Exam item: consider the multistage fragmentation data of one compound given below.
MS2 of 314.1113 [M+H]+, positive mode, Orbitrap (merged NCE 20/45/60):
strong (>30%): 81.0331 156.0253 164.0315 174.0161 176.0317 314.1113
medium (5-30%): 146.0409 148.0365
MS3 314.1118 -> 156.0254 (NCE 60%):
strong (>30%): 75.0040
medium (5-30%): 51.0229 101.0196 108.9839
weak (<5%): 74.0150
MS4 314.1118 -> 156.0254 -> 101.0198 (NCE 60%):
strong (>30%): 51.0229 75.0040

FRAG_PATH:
C14H15F3N3O2+ -(C7H11FN2O)-> C7H4F2NO+ -(C2HNO)-> C5H3F2+
1. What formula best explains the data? C14H14F3N3O2
2. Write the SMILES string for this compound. O=C1CC2(CCN(C(=O)c3cncc(C(F)(F)F)c3)C2)CN1
